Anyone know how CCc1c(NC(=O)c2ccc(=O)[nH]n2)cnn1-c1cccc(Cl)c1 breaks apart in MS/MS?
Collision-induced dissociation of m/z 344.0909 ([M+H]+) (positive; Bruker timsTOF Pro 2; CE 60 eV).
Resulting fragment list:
mz | INTENSITY
:-: | :-:
95.025 | 24
97.040 | 14
111.000 | 100
138.011 | 35
143.073 | 26
165.022 | 17
166.042 | 29
169.077 | 42
170.079 | 26
171.056 | 11
177.022 | 14
178.036 | 25
184.088 | 17
195.080 | 11
203.038 | 11
204.035 | 20
205.054 | 16
220.027 | 12
230.048 | 12
233.036 | 19
